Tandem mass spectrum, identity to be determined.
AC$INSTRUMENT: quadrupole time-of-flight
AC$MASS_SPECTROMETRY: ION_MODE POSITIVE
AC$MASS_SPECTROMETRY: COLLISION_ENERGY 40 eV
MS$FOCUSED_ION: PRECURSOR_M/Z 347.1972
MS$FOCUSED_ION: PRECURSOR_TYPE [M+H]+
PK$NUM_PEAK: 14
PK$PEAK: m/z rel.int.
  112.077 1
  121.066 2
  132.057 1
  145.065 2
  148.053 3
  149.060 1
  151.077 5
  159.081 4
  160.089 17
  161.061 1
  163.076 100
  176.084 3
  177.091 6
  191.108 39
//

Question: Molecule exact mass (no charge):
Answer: 346.1893
Question: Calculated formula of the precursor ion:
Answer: C19H27N2O4+
Question: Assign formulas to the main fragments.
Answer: 191.108 C12H15O2+, 177.091 C11H13O2+, 176.084 C11H12O2+, 163.076 C10H11O2+, 160.089 C11H12O+, 159.081 C11H11O+, 151.077 C9H11O2+, 148.053 C9H8O2+
Question: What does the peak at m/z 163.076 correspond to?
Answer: C10H11O2+
Question: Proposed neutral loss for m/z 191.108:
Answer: C7H12N2O2
Question: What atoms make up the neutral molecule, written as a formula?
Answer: C19H26N2O4
Question: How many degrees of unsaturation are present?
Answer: 8
Question: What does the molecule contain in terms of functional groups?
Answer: amide, lactam, methoxy, benzene ring
Question: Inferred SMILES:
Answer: C1(NC(=O)C2(c3ccc(OC)c(OC)c3)CCC2)CCC(=O)NC1C
